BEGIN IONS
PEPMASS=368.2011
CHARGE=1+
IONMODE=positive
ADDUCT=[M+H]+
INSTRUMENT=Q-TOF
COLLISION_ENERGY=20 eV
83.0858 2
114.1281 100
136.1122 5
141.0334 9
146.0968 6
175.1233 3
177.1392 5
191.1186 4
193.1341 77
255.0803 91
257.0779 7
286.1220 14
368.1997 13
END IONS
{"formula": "C18H29N3O3S", "smiles": "Cc1cc(C)c(NC(=O)CNS(=O)(=O)N(C)C2CCCCC2)c(C)c1"}
